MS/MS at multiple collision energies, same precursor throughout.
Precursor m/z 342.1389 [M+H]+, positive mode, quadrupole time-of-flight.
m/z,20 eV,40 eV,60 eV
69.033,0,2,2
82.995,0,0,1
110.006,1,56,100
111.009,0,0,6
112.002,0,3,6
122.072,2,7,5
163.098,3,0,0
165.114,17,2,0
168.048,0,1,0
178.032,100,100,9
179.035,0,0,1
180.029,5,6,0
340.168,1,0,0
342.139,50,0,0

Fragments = 178.032 C9H8NOS+, 165.114 C8H13N4+
Formula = C17H19N5OS
Name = 2-(4-{[5-methyl-2-(thiophen-2-yl)-1,3-oxazol-4-yl]methyl}piperazin-1-yl)pyrimidine
Smiles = Cc1oc(-c2cccs2)nc1CN1CCN(c2ncccn2)CC1
